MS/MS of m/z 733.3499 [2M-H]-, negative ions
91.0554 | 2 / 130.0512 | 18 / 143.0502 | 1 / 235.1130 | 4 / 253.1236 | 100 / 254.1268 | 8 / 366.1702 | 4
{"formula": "C22H25NO4", "precursor_ion": "C44H49N2O8-", "groups": "carboxylic acid; amide; benzene ring; morpholine", "smiles": "O=C(O)C1COCCN1C(=O)CC(Cc1ccccc1)Cc1ccccc1", "instrument": "Bruker timsTOF Pro 2", "collision_energy": "60 eV", "ccs": "267.0"}
